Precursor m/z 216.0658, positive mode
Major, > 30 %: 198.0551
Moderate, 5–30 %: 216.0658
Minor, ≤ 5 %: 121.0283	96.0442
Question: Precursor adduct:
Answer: [M+H]+
Question: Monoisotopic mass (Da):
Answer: 215.0582
Question: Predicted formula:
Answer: C12H9NO3
Question: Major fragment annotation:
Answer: 198.0551 C12H8NO2+, 121.0283 C7H5O2+
Question: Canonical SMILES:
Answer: C(=O)(O)c1ccccc1Oc1ccccn1
Question: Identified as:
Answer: 2-(pyridin-2-yloxy)benzoic acid
Question: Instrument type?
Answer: Orbitrap ID-X
Question: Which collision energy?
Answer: NCE 15
